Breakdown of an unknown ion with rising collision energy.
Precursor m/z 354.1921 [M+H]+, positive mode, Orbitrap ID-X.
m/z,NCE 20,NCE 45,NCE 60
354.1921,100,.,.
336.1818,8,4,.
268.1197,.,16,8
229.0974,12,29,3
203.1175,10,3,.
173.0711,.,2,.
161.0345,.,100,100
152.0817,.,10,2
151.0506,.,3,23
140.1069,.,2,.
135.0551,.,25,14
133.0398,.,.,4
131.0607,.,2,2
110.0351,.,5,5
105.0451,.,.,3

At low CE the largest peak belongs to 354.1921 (C19H24N5O2+); by high CE, 161.0345 (C8H5N2O2+) is largest.
Based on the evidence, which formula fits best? C19H23N5O2. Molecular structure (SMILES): CC(C)c1cc(NC(=O)c2ccc3c(c2)[nH]c(=O)n3C2CCCC2)n[nH]1.
